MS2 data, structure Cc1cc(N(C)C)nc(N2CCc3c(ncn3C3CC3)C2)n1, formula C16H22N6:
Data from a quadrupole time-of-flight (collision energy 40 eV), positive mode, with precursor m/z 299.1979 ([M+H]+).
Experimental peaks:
165.114; 999
136.087; 136
147.092; 71
135.092; 28
109.077; 26
95.061; 21
107.061; 20
Ion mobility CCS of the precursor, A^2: 176.3
